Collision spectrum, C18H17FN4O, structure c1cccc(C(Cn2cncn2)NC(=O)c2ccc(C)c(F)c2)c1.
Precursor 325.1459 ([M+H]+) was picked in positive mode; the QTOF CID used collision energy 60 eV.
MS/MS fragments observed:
  77.0398 : 0.06
  83.0307 : 0.15
  89.0395 : 0.02
  103.0548 : 0.08
  109.0460 : 1.00
  136.0564 : 0.06
  137.0404 : 0.32
  137.0531 : 0.04
CCS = 261.4
